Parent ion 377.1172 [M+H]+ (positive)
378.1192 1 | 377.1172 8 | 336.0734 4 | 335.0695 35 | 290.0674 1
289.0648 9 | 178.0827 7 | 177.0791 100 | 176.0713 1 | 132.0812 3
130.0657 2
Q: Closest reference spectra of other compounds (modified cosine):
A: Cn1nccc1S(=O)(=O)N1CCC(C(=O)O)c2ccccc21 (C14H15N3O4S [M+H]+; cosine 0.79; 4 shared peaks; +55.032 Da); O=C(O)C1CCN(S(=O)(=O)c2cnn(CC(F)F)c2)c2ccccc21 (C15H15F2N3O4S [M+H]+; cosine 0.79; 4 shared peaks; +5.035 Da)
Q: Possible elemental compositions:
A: C18H20N2O5S (+1.7 ppm), C22H12N6O (+7.1 ppm), C14H24Cl2F2N2O3 (-8.7 ppm), C21H14F2N4O (-9.7 ppm); 137 CHNOPSFCl formulas within 10 ppm
Q: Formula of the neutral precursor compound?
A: C18H20N2O5S
Q: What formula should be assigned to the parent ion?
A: C18H21N2O5S+
Q: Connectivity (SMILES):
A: c1cccc2c1C(C(=O)O)CCN2S(=O)(=O)c1ccc(OC(C)C)nc1
Q: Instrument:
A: Bruker timsTOF Pro 2
Q: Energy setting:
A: 20 eV
Q: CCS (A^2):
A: 180.6
